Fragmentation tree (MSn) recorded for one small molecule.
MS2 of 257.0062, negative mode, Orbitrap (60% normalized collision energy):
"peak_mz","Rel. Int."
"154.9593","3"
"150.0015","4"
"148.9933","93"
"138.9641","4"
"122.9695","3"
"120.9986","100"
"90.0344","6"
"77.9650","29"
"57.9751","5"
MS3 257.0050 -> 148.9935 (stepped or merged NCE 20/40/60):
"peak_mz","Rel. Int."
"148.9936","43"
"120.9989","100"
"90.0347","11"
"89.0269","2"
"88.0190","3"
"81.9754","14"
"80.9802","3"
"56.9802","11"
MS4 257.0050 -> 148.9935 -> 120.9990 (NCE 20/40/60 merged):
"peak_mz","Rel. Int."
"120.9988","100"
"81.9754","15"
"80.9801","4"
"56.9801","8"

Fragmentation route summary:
C9H9N2O3S2- -(C2H6NO2S)-> C7H3NOS- -(CO)-> C6H3NS-
adduct: [M-H]-
formula: C9H10N2O3S2
class: Benzothiazoles
smiles: CCOc1ccc2nc(S(N)(=O)=O)sc2c1
name: ethoxzolamide
